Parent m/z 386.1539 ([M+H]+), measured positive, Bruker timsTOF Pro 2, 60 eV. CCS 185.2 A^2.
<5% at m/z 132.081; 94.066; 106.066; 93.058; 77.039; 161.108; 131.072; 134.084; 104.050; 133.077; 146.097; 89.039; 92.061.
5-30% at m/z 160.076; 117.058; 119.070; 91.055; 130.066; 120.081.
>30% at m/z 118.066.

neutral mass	385.1460
formula	C20H23N3O3S
fragments	160.076 C10H10NO+, 118.066 C8H8N+, 117.058 C8H7N+
diagnostic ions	91.055 = benzyl/tropylium, 77.039 = phenyl
smiles	CC(=O)N1CCc2ccc(S(=O)(=O)N3CCC(Nc4ccccc4)C3)cc21
